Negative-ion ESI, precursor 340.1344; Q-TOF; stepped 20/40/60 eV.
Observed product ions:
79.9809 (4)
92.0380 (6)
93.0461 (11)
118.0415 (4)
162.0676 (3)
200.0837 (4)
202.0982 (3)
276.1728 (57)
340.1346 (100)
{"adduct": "[M-H]-", "neutral_mass": "341.1409", "formula": "C15H23N3O4S", "rdbe": "6", "groups": "amide; methoxy; sulfonamide; pyridine; pyrrolidine", "smiles": "CCCC1(COC)CCCN1C(=O)c1ccnc(S(N)(=O)=O)c1"}
